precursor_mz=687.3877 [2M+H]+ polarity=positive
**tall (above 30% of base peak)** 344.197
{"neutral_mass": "343.1896", "formula": "C19H25N3O3", "fragments": "344.197 C19H26N3O3+", "instrument": "Bruker timsTOF Pro 2", "collision_energy": "20 eV", "ccs": "248.5"}
